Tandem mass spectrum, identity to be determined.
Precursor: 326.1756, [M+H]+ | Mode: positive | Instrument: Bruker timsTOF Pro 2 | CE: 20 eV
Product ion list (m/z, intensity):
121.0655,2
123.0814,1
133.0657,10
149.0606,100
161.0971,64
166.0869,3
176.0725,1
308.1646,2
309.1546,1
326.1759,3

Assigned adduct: [M+H]+. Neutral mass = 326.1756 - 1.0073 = 325.1683 Da.
Mass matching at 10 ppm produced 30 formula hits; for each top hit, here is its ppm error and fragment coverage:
C20H23NO3 +1.6 ppm, 98%
C17H24FNO4 -1.9 ppm, 99%
C14H24N5O2P +4.8 ppm, 99%
C13H20FN7O2 +6.4 ppm, 99%
Result: C20H23NO3 (+1.6 ppm, RDBE 10). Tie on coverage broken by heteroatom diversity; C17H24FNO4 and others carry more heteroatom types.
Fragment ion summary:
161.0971 C11H13O+, loss of C9H11NO2
149.0606 C9H9O2+, loss of C11H15NO
133.0657 C9H9O+, loss of C11H15NO2
Product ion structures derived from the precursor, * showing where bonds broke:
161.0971 *C1CC1c1cccc(OCC)c1
149.0606 *C(=O)c1ccc(C)c(OC)c1
The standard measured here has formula C20H23NO3 and structure CCOc1cccc(C2CC2NC(=O)c2ccc(C)c(OC)c2)c1.
